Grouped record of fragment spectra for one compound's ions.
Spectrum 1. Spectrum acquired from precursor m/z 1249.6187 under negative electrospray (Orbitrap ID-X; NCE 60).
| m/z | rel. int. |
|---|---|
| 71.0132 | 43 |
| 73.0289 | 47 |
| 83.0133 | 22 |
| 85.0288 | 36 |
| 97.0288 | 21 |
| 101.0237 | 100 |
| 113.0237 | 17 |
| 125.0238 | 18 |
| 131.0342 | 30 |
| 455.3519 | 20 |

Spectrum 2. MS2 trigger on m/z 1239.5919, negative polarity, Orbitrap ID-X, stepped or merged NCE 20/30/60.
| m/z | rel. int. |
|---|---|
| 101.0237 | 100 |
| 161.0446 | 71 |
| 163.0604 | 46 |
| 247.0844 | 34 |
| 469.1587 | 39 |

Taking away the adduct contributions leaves 1204.6205 from 1249.6187 as [M+HCOO]-; 1204.6225 from 1239.5919 as [M+Cl]-.
- Empirical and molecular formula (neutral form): C59H96O25
- Top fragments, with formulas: from the [M+HCOO]- precursor, 131.0342 C5H7O4-; 101.0237 C4H5O3-; 85.0288 C4H5O2-; 73.0289 C3H5O2-; 71.0132 C3H3O2-
- Likely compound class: Prenol lipids
- Biosynthetic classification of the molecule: Terpenoids > Triterpenoids > Oleanane triterpenoids
- Proposed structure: CC1OC(OC2C(CO)OC(OCC3OC(OC(=O)C45CCC(C)(C)CC4C4=CCC6C7(C)CCC(OC8OCC(O)C(O)C8OC8OC(C)C(O)C(O)C8O)C(C)(C)C7CCC6(C)C4(C)CC5)C(O)C(O)C3O)C(O)C2O)C(O)C(O)C1O
- Molecule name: Hederasaponin B
- In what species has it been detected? Hedera helix, Eleutherococcus senticosus and others
